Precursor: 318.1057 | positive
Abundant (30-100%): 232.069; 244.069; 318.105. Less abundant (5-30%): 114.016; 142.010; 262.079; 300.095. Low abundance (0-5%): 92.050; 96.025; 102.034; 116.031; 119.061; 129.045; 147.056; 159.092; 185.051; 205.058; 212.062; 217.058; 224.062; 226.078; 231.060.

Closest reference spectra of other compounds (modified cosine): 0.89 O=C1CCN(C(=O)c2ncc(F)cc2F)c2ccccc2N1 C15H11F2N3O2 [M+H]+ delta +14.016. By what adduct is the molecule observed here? [M+H]+. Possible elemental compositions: C10H21ClFN3O3S (+2.5 ppm), C16H13F2N3O2 (+2.7 ppm), C10H23NO6S2 (+5.5 ppm), C22H11N3 (+9.9 ppm); 53 CHNOPSFCl formulas within 10 ppm. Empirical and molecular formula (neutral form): C16H13F2N3O2. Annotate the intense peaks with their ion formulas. 262.079 C13H10F2N3O+; 244.069 C13H8F2N3+; 232.069 C12H8F2N3+. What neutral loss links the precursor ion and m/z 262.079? C3H4O. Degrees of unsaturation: 11. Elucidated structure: C1(=O)Nc2ccccc2N(C(=O)c2ncc(F)cc2F)CC1C. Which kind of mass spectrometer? Bruker timsTOF Pro 2. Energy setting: 20/40/60 eV combined. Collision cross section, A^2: 164.2.
